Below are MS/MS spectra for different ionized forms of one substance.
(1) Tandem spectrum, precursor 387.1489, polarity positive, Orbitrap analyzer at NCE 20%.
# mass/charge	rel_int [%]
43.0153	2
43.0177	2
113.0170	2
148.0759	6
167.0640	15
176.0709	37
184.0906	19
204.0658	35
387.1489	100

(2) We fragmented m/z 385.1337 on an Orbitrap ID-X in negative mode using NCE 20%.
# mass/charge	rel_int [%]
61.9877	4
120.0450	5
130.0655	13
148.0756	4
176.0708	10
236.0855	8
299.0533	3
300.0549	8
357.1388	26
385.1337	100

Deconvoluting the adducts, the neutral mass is 386.1416 from 387.1489 as [M+H]+, 386.1410 from 385.1337 as [M-H]-.
1. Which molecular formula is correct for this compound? C19H22N4O3S
2. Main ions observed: from the [M-H]- precursor, 357.1388 C18H21N4O2S-, 176.0708 C10H10NO2-, 130.0655 C9H8N-, 120.0450 C7H6NO-
3. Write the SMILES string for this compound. CC1Oc2ccccc2N(CC(=O)NC2CCN(c3nccs3)CC2)C1=O
